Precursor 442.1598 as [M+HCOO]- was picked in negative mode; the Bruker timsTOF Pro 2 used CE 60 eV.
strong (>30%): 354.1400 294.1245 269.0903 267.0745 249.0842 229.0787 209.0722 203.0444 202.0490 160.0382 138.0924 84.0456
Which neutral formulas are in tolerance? C19H22F3N3O3 (+0.7 ppm), C14H20FN9O4 (-1.6 ppm), C15H28ClF4NO4 (-6.8 ppm), C18H30Cl2FNO3 (+7.4 ppm), C16H26F3N3O3S (-7.8 ppm); 107 CHNOPSFCl formulas within 10 ppm
What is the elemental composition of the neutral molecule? C19H22F3N3O3
Precursor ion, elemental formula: C20H23F3N3O5-
Major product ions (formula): 294.1245 C17H16N3O2-, 269.0903 C13H12F3N2O-, 267.0745 C13H10F3N2O-, 249.0842 C13H11F2N2O-, 202.0490 C9H7F3NO-, 160.0382 C7H5F3N-, 138.0924 C8H12NO-, 84.0456 C4H6NO-
Structure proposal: CC(=O)Nc1cc(C(=O)N2CCC(NC(=O)C3CC3)CC2)cc(C(F)(F)F)c1
